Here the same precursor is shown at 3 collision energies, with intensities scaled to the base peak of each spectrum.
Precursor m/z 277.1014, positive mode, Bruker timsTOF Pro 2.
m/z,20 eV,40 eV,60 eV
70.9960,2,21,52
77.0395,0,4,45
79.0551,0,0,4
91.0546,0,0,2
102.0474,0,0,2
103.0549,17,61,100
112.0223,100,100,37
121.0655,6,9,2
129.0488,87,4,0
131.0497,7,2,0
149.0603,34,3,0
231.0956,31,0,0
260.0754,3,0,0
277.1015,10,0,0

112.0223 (C5H6NS+) rules the low-energy spectrum, and 103.0549 (C8H7+) rules the high-energy one.
1. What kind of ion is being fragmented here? [M+H]+
2. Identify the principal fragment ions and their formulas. 231.0956 C13H15N2S+; 149.0603 C9H9O2+; 129.0488 C5H9N2S+; 112.0223 C5H6NS+; 103.0549 C8H7+; 77.0395 C6H5+
3. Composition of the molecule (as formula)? C14H16N2O2S
4. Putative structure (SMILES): Cc1nc(CNC(C)(C(=O)O)c2ccccc2)cs1
